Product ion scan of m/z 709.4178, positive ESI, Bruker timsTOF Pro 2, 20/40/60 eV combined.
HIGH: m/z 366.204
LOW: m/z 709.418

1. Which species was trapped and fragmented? [2M+Na]+
2. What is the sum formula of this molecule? C21H29NO3
3. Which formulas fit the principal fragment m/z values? 366.204 C21H29NNaO3+
